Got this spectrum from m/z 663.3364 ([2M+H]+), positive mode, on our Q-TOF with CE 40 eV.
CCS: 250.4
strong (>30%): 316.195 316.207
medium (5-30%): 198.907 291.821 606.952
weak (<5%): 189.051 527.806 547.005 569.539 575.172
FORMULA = C16H21N5O3
RDBE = 9
